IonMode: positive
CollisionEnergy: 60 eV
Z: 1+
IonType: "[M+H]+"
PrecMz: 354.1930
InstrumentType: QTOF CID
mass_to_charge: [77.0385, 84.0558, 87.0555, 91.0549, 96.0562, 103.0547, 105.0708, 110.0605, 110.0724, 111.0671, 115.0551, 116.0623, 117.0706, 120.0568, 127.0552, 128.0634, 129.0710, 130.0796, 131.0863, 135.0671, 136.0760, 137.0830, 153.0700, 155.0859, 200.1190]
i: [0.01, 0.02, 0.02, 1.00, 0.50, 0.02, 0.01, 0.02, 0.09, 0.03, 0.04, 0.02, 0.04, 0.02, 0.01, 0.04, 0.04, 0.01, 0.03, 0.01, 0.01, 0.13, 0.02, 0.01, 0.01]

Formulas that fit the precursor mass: C14H26F3N5S (-1.1 ppm), C19H23N5O2 (+1.6 ppm), C17H33Cl2NO2 (-8.8 ppm), C24H23N3 (-9.8 ppm); 35 CHNOPSFCl formulas within 10 ppm
What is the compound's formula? C19H23N5O2
Common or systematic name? 3-methyl-7-[2-(3-phenylcyclobutyl)acetyl]-5H,6H,7H,8H-[1,2,4]triazolo[4,3-a]pyrazine-6-carboxamide
Report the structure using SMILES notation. Cc1nnc2n1CC(C(N)=O)N(C(=O)CC1CC(c3ccccc3)C1)C2
